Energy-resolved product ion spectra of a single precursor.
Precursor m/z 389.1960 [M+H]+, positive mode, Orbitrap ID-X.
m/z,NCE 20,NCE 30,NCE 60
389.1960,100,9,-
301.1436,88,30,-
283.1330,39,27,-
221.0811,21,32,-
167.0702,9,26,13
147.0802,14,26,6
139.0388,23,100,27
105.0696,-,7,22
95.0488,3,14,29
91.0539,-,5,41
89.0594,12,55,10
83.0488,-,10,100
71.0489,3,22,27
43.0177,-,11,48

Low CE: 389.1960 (C22H29O6+) most intense. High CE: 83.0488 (C5H7O+) most intense.
{"fragments": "301.1436 C18H21O4+; 283.1330 C18H19O3+; 167.0702 C9H11O3+; 147.0802 C10H11O+; 139.0388 C7H7O3+; 105.0696 C8H9+; 95.0488 C6H7O+; 91.0539 C7H7+", "formula": "C22H28O6", "smiles": "COc1cc(=O)oc(C=CC=CC=CC=CC2(C)OC(C)C(C)(O)C2O)c1C", "name": "7-desmethylcitreoviridin", "reported_from": "Aspergillus terreus"}
